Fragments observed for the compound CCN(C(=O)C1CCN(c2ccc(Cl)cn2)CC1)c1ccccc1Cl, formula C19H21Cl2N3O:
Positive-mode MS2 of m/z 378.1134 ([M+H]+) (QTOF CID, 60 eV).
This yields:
30-100%: 141.0218 [C6H6ClN2+] 167.0379 [C8H8ClN2+]. 5-30%: 111.9953 [C5H3ClN+] 126.0113 [C6H5ClN+] 128.0138 [C8H2NO+] 131.0623 153.0219 [C7H6ClN2+] 154.0070 [C7H5ClNO+] 179.0386 193.0538 195.0693 [C10H12ClN2+] 205.0532 [C11H10ClN2+].
